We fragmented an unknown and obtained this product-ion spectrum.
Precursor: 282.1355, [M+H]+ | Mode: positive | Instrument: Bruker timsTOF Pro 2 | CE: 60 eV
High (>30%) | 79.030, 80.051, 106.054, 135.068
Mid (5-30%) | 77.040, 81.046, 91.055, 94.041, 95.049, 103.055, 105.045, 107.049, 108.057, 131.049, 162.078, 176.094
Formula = C15H15N5O
Groups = aniline nitrogen, benzene ring
Smiles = Cc1nc2ccc(N3CCOc4ccccc4C3)nn2n1
